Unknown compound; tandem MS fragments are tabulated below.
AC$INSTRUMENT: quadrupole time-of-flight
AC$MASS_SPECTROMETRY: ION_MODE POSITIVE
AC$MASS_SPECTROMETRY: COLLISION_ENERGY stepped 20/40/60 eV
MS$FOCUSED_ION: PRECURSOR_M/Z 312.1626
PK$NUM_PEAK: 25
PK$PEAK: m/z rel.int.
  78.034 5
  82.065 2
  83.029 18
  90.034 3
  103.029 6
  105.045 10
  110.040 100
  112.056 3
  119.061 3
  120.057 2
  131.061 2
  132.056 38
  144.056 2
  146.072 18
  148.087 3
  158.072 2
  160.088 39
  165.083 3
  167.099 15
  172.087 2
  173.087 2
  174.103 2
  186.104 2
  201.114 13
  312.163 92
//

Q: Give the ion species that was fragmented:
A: [M+H]+
Q: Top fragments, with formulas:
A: 201.114 C11H13N4+, 167.099 C9H12FN2+, 160.088 C9H10N3+, 146.072 C8H8N3+, 132.056 C7H6N3+, 110.040 C6H5FN+, 105.045 C6H5N2+, 103.029 C6H3N2+
Q: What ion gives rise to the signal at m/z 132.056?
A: C7H6N3+
Q: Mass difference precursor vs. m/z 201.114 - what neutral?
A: C6H6FN
Q: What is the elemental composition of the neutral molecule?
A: C17H18FN5
Q: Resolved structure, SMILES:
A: N#Cc1cccnc1N1CCCN(Cc2ccc(F)nc2)CC1
